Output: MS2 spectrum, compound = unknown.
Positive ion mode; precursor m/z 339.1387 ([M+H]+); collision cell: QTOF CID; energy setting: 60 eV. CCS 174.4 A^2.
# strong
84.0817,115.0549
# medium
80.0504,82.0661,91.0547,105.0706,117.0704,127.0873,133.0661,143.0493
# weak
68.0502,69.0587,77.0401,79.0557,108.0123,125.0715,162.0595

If [M+H]+ is correct, the neutral compound is 339.1387 - 1.0073 = 338.1314 Da.
My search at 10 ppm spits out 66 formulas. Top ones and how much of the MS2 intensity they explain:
C16H20ClFN4O +1.3 ppm, 100%
C15H20FN4O2P +1.9 ppm, 100%
C14H16F2N6O2 +3.4 ppm, 100%
C16H22N2O4S +4.1 ppm, 100%
NOTE: C16H22N2O4S and C14H16F2N6O2 tie on coverage -> reporting C16H22N2O4S (+4.1 ppm, RDBE 7)
Main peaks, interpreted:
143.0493 C10H7O+, loss of C6H16N2O3S
127.0873 C6H11N2O+, loss of C10H12O3S
117.0704 C9H9+, loss of C7H14N2O4S
115.0549 C9H7+, loss of C7H16N2O4S
105.0706 C8H9+, loss of C8H14N2O4S
91.0547 C7H7+, loss of C9H16N2O4S; benzyl/tropylium
84.0817 C5H10N+, loss of C11H13NO4S
82.0661 C5H8N+, loss of C11H15NO4S
80.0504 C5H6N+, loss of C11H17NO4S
What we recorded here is 2-hydroxy-N-[(1-methanesulfonylpyrrolidin-3-yl)methyl]-2,3-dihydro-1H-indene-2-carboxamide, with formula C16H22N2O4S and SMILES CS(=O)(=O)N1CCC(CNC(=O)C2(O)Cc3ccccc3C2)C1.
